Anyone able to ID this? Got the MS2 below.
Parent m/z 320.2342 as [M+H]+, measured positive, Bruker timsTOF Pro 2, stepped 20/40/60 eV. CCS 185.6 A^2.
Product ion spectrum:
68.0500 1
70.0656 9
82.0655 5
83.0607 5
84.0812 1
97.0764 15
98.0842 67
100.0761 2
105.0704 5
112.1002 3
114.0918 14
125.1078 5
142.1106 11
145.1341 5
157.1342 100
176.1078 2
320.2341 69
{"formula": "C18H29N3O2", "smiles": "COCCN1CCN(CCC(=O)NC(C)c2ccccc2)CC1"}
